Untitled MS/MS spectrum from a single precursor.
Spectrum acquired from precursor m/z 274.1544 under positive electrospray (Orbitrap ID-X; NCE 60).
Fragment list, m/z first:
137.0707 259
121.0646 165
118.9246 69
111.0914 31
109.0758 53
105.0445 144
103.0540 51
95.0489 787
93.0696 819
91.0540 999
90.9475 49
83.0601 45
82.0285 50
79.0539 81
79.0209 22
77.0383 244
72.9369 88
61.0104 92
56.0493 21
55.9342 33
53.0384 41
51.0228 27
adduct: [M+H]+
neutral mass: 273.1477
precursor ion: C15H20N3O2+
fragments: 137.0707 C7H9N2O+, 121.0646 C8H9O+, 93.0696 C7H9+, 91.0540 C7H7+, 77.0383 C6H5+
diagnostic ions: 91.0540 = benzyl/tropylium, 77.0383 = phenyl
formula: C15H19N3O2
rdbe: 8
groups: amide, alcohol, benzene ring, pyrazole
smiles: CCc1nn(C)cc1C(=O)NCc1ccc(CO)cc1
